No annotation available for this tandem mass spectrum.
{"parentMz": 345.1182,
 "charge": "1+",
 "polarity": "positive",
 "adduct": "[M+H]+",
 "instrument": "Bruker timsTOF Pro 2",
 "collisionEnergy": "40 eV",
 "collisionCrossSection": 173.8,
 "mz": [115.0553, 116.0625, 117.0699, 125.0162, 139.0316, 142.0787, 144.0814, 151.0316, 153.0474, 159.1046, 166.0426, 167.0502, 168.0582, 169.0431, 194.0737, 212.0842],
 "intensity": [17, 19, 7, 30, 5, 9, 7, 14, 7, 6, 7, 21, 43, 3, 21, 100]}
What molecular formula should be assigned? C16H19ClF2N2O2
Any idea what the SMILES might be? CC1C(c2cccc(Cl)c2)OCCN1C(=O)NC1CC1C(F)F
